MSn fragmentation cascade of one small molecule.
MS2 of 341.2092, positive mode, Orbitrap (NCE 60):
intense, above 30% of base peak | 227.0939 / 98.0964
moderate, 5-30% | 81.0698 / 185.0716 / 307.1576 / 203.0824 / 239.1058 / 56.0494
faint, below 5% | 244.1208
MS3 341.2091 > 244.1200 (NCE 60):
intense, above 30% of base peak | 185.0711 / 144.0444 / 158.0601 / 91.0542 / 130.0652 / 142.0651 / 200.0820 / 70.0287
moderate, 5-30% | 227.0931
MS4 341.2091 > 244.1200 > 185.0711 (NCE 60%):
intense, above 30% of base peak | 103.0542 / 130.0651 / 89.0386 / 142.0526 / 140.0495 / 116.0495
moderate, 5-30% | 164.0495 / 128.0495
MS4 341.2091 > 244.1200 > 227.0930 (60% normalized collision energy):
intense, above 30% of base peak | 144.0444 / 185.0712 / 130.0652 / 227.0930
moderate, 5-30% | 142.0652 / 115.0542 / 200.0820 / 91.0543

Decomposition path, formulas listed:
C18H25N6O+ -(C6H11N)-> C12H14N5O+ -(CH5N3)-> C11H9N2O+
C18H25N6O+ -(C6H11N)-> C12H14N5O+ -(H3N)-> C12H11N4O+
1. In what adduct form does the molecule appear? [M+H]+
2. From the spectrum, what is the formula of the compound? C18H24N6O
3. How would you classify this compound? Organoheterocyclic compounds > Diazines > Pyrimidines and pyrimidine derivatives
4. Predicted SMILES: Cc1cccc(Nc2nc(NC3CCCCC3N)ncc2C(N)=O)c1
